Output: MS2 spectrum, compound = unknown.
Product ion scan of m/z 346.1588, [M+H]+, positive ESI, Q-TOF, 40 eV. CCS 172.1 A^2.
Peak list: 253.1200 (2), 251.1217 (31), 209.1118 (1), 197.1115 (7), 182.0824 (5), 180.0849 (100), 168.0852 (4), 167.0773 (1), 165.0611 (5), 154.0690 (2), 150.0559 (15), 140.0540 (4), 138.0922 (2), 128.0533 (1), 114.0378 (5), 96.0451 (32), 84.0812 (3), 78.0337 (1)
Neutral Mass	345.1511
Precursor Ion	C18H24N3O2S+
Fragments	251.1217 C13H19N2OS+; 197.1115 C10H17N2S+; 180.0849 C10H14NS+; 150.0559 C8H8NO2+; 96.0451 C5H6NO+
Diagnostic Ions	84.0812 = tetrahydropyridinium (piperidine type)
Formula	C18H23N3O2S
Rdbe	9
Groups	amide; pyridine; piperidine; thiazole
Smiles	Cc1nc(C2CCCN(C(=O)CCn3ccccc3=O)C2)sc1C
